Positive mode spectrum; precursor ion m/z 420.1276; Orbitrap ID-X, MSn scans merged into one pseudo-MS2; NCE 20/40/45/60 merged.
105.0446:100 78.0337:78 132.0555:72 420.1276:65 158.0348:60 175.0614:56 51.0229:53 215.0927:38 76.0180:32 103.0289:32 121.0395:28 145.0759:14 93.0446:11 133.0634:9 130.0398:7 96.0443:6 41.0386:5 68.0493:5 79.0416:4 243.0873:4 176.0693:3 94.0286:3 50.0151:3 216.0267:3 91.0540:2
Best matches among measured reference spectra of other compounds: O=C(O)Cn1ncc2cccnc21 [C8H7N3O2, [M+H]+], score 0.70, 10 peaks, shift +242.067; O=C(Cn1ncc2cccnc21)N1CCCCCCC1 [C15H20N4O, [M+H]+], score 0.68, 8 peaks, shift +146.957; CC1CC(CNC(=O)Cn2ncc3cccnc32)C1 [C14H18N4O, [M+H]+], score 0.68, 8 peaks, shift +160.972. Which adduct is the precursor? [M+H]+. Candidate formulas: C19H16F3N5O3 (-0.5 ppm), C13H22Cl2F3N7O (-2.8 ppm), C16H17F4N5O4 (-3.2 ppm), C27H18ClN3 (+3.3 ppm), C11H23F2N7O4S2 (-4.2 ppm); 94 CHNOPSFCl formulas within 5 ppm. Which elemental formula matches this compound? C19H16F3N5O3. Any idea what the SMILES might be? O=C(Cn1nc(-c2cccnc2)n(C2CC2)c1=O)Nc1ccc(OC(F)(F)F)cc1.
